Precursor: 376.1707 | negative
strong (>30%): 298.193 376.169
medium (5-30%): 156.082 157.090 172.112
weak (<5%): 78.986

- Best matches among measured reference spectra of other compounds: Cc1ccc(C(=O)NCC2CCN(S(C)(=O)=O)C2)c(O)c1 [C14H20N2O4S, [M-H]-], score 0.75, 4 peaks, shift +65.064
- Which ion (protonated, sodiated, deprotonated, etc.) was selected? [M-H]-
- Neutral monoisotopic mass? 377.1773
- Empirical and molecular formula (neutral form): C19H27N3O3S
- Assign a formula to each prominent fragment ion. 298.193 C18H24N3O-; 172.112 C12H14N-; 157.090 C11H11N-; 156.082 C11H10N-; 78.986 CH3O2S-
- For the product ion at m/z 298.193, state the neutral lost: CH2O2S
- Identify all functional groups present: amide, sulfonamide, benzene ring, indole, piperidine
- Putative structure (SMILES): c1c(C(=O)NC2CCCN(S(C)(=O)=O)C2)[nH]c2cc(C(C)(C)C)ccc12
- Common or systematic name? 6-tert-butyl-N-(1-methanesulfonylpiperidin-3-yl)-1H-indole-2-carboxamide
- Instrument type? Bruker timsTOF Pro 2
- Which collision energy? stepped 20/40/60 eV
- Collision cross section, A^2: 209.3
